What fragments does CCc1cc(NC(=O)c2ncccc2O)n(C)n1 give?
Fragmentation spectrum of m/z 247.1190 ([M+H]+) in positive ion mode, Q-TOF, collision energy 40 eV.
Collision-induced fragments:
ABUNDANT, above 30% of base peak | 124.051 [C5H6N3O+], 126.103 [C6H12N3+], 152.082 [C7H10N3O+]
LESS ABUNDANT, 5-30% | 94.029 [C5H4NO+], 98.072 [C4H8N3+], 111.080
LOW ABUNDANCE, below 5% | 81.045 [C4H5N2+], 97.064, 109.076 [C6H9N2+], 137.059
